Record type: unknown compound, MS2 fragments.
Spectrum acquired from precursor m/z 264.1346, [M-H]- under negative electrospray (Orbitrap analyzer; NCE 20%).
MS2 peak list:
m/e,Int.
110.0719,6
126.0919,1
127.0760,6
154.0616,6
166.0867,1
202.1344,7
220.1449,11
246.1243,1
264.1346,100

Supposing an [M-H]- ion, M works out to 264.1346 + 1.0073 = 265.1419 Da.
With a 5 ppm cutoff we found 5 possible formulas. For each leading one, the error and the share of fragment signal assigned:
C8H20ClN7O +0.3 ppm, 18%
C7H20N7O2P +1.0 ppm, 48%
C11H21F2N3S -2.1 ppm, 15%
C13H19N3O3 -2.9 ppm, 100%
C13H22ClF2N +3.7 ppm, 0%
Note: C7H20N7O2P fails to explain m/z 202.1344, but C13H19N3O3 accounts for it as C12H16N3-.
Best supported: C13H19N3O3, mass error -2.9 ppm, RDBE 6.
Here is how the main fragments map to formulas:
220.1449 C12H18N3O-, loss of carbon dioxide (CO2)
202.1344 C12H16N3-, loss of CH2O3
154.0616 C6H8N3O2-, loss of C7H10O
110.0719 C5H8N3-, loss of C8H10O3
Fragment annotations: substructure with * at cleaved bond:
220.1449 *C(Cc1cnc[nH]1)NC(=O)C1CC(C)(C)C1
154.0616 *NC(Cc1cnc[nH]1)C(=O)O
110.0719 *NC(*)Cc1cnc[nH]1
In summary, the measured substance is CC1(C)CC(C(=O)NC(Cc2cnc[nH]2)C(=O)O)C1, of composition C13H19N3O3.
